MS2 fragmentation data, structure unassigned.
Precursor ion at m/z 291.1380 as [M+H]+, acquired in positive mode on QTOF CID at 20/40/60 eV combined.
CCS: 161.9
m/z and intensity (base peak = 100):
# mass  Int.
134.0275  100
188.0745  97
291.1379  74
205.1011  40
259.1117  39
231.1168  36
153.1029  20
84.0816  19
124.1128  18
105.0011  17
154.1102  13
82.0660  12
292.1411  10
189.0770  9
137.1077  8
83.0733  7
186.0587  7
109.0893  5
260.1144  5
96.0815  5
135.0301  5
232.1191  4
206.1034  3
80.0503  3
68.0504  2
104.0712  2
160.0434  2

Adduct [M+H]+ -> M = 291.1380 - 1.0073 = 290.1307 Da
Formula: C12H22N2O4S, +2.4 ppm, RDBE 3 (one of 27 candidates at 10 ppm).
Fragment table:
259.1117 C11H19N2O3S+, loss of methanol (CH4O)
231.1168 C10H19N2O2S+, loss of C2H4O2
205.1011 C8H17N2O2S+, loss of C4H6O2
188.0745 C8H14NO2S+, loss of C4H9NO2
153.1029 C8H13N2O+, loss of C4H10O3S
134.0275 C4H8NO2S+, loss of C8H15NO2
124.1128 C8H14N+, loss of C4H9NO4S
105.0011 C3H5O2S+, loss of C9H18N2O2
84.0816 C5H10N+, loss of C7H13NO4S; tetrahydropyridinium (piperidine type)
Which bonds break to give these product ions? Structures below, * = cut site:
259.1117 *C(C)C(=O)NC1CCN(S(=O)(=O)C2CC2)CC1
205.1011 *NC1CCN(S(=O)(=O)C2CC2)CC1
188.0745 *C1CCN(S(=O)(=O)C2CC2)CC1
153.1029 *C(C)C(=O)NC1CCN(*)CC1
Output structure COC(C)C(=O)NC1CCN(S(=O)(=O)C2CC2)CC1, formula C12H22N2O4S.
No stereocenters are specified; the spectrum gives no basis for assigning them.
